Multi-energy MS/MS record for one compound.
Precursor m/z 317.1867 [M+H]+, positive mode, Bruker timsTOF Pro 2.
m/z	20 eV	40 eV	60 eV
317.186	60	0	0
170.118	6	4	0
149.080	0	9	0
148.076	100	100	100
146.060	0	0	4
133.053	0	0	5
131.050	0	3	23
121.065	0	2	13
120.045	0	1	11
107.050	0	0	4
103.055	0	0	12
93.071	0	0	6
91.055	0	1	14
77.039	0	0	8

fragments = 148.076 C9H10NO+; 131.050 C9H7O+; 121.065 C8H9O+; 120.045 C7H6NO+; 103.055 C8H7+; 91.055 C7H7+
formula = C18H24N2O3
smiles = O=C(C1NCCOc2ccccc21)N1CCC2(CCOCC2)C1
